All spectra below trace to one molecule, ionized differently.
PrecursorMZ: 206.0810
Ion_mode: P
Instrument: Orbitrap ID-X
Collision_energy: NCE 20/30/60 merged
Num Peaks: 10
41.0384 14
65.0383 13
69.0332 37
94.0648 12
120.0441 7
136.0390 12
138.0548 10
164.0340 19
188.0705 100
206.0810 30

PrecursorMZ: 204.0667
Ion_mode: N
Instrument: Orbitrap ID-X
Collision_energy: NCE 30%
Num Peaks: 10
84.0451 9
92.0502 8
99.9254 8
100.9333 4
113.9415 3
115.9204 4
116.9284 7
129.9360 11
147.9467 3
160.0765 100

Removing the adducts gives 205.0737 from 206.0810 as [M+H]+; 205.0740 from 204.0667 as [M-H]-.
1. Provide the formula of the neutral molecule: C11H11NO3
2. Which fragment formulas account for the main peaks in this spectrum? from the [M+H]+ precursor, 188.0705 C11H10NO2+, 164.0340 C8H6NO3+, 94.0648 C6H8N+, 69.0332 C4H5O+, 41.0384 C3H5+
3. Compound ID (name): 3-[(cyclopropylcarbonyl)amino]benzoic acid
4. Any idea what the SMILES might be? O=C(O)c1cccc(NC(=O)C2CC2)c1
